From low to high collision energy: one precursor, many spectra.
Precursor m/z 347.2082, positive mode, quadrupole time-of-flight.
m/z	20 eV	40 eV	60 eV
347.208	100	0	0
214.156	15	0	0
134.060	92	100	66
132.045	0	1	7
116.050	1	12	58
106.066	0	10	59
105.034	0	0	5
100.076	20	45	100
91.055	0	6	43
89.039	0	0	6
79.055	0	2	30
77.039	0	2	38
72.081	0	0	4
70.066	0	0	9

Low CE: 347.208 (C18H27N4O3+) most intense. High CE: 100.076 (C5H10NO+) most intense.
{"adduct": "[M+H]+", "fragments": "214.156 C10H20N3O2+; 134.060 C8H8NO+; 116.050 C8H6N+; 106.066 C7H8N+; 100.076 C5H10NO+; 91.055 C7H7+; 79.055 C6H7+; 77.039 C6H5+", "formula": "C18H26N4O3", "smiles": "CNc1ccccc1C(=O)N1CCN(C(=O)CN2CCOCC2)CC1"}
